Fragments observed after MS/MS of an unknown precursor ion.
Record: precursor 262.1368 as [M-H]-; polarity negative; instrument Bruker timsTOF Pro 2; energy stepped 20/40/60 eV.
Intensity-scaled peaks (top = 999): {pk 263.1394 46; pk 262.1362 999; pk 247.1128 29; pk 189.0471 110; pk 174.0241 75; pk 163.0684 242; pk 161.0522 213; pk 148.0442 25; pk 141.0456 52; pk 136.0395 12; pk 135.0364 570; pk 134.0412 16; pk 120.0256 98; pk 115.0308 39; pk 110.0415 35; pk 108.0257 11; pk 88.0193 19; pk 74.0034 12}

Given [M-H]-, one obtains M = 262.1368 + 1.0073 = 263.1441 Da.
Of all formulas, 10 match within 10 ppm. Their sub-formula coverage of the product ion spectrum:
C16H22ClN 0.0 ppm, 7%
C14H18FN3O +2.6 ppm, 74%
C7H15F2N9 +8.5 ppm, 22%
C9H21N5O2S +9.4 ppm, 40%
Formula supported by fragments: C14H18FN3O, +2.6 ppm, RDBE 7.
Interpretation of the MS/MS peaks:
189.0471 C10H6FN2O-, loss of C4H11N
174.0241 C9H3FN2O-, loss of C5H14N
163.0684 C9H8FN2-, loss of C5H9NO
161.0522 C9H6FN2-, loss of C5H11NO
141.0456 C9H5N2-, loss of C5H12FNO
135.0364 C7H4FN2-, loss of C7H13NO
120.0256 C7H3FN-, loss of C7H14N2O
Give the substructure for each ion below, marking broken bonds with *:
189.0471 *C(=O)C(C)Nc1ccc(F)cc1C#N
174.0241 *C(=O)C(*)Nc1ccc(F)cc1C#N
163.0684 *C(C)Nc1ccc(F)cc1C#N
161.0522 *C(C)Nc1ccc(F)cc1C#N
The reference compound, CC(Nc1ccc(F)cc1C#N)C(=O)NC(C)(C)C, has the formula C14H18FN3O.
